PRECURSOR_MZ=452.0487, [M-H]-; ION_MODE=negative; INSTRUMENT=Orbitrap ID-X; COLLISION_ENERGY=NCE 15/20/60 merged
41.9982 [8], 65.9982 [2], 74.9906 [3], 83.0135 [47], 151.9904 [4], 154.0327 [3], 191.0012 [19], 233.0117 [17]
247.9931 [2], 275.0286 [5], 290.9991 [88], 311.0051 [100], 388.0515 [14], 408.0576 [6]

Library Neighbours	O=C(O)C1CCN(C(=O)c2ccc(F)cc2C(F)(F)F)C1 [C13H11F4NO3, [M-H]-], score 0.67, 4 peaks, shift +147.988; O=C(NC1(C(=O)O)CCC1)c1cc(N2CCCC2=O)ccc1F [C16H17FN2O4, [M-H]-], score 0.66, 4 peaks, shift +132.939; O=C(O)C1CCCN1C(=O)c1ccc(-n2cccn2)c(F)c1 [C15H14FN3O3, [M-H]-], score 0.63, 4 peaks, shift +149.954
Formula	C19H17ClFN3O5S
Fragments	408.0576 C18H16ClFN3O3S-; 388.0515 C18H12ClFN3O4-; 290.9991 C13H8ClN2O2S-; 233.0117 C11H6ClN2O2-; 154.0327 C7H8NOS-; 83.0135 C4H3O2-; 41.9982 CNO-
Diagnostic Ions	41.9982 = cyanate
Smiles	Cc1onc(-c2c(F)cccc2Cl)c1C(=O)NC1C(=O)N2C1SC(C)(C)C2C(=O)O
Name	Flucloxacillin
